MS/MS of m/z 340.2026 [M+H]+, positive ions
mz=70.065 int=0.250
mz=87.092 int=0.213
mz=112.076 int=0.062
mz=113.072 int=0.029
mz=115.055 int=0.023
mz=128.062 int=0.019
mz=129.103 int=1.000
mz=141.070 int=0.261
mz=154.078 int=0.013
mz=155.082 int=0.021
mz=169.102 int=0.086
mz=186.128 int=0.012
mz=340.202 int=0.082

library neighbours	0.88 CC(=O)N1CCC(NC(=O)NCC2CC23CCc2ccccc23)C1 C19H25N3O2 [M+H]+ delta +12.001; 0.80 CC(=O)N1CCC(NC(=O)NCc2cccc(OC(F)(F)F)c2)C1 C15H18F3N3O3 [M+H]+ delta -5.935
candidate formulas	C13H25N9S (-0.1 ppm), C17H26FN3O3 (-1.5 ppm), C20H25N3O2 (+1.9 ppm), C14H27F2N3O4 (-4.8 ppm), C17H26F5N (-9.5 ppm); 29 CHNOPSFCl formulas within 10 ppm
formula	C20H25N3O2
precursor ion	C20H26N3O2+
rdbe	10
smiles	CC(=O)N1CCC(NC(=O)NC(C)Cc2ccc3ccccc3c2)C1
name	3-(1-acetylpyrrolidin-3-yl)-1-[1-(naphthalen-2-yl)propan-2-yl]urea
instrument	Bruker timsTOF Pro 2
collision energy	stepped 20/40/60 eV
ccs	173.4
